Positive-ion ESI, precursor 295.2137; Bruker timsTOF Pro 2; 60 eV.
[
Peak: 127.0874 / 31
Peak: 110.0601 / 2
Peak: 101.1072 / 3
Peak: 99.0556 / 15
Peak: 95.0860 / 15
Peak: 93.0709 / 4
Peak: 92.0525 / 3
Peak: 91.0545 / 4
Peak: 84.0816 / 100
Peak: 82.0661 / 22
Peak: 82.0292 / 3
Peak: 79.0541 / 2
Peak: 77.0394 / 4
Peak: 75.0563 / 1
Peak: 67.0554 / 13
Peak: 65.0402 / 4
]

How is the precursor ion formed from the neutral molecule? [M+H]+
Neutral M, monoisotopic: 294.2056
Candidate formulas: C8H26N10S (+0.5 ppm), C15H26N4O2 (+2.9 ppm), C12H30N4O2S (-8.6 ppm), C10H24F2N8 (-9.4 ppm); 10 CHNOPSFCl formulas within 10 ppm
State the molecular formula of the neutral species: C15H26N4O2
Which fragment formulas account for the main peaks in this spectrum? 127.0874 C6H11N2O+; 99.0556 C4H7N2O+; 95.0860 C7H11+; 84.0816 C5H10N+; 82.0661 C5H8N+; 77.0394 C6H5+; 67.0554 C5H7+; 65.0402 C5H5+
Functional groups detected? urea; piperidine
Putative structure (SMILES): CNC(=O)NC1CCN(C(=O)NCC2=CCCCC2)CC1
